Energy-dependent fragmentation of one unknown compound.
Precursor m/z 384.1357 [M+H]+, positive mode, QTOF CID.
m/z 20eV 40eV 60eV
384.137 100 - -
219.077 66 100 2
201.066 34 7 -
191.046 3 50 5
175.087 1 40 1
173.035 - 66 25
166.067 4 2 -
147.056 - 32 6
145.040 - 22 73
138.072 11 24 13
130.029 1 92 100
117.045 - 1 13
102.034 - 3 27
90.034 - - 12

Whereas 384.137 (C20H19FN3O4+) is the most intense fragment under gentle conditions, 130.029 (C8H4NO+) prevails under harsh ones.
FRAGMENTS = 201.066 C11H9N2O2+, 173.035 C9H5N2O2+, 147.056 C8H7N2O+, 138.072 C8H9FN+, 130.029 C8H4NO+, 117.045 C7H5N2+, 102.034 C7H4N+, 90.034 C6H4N+
FORMULA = C20H18FN3O4
SMILES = CCn1nc(C(=O)OC(C)C(=O)Nc2ccccc2F)c2ccccc2c1=O
